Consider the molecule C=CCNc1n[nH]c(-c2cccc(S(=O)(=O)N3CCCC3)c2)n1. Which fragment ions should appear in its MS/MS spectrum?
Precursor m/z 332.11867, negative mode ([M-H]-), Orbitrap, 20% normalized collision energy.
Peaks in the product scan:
291.07965 (14); 332.11870 (100)
